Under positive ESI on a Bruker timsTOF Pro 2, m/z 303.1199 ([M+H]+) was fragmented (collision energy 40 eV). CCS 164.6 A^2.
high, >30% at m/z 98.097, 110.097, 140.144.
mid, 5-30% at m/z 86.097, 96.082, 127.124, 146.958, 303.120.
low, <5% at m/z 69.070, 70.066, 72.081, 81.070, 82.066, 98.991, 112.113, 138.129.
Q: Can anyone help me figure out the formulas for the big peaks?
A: 140.144 C9H18N+, 110.097 C7H12N+, 98.097 C6H12N+
Q: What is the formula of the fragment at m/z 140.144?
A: C9H18N+
Q: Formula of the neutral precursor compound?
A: C13H22N2O2S2
Q: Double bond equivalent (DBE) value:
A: 4
Q: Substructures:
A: tertiary amine; sulfonamide; piperidine; thiophene
Q: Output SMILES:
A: CCCN1CCC(CNS(=O)(=O)c2cccs2)CC1
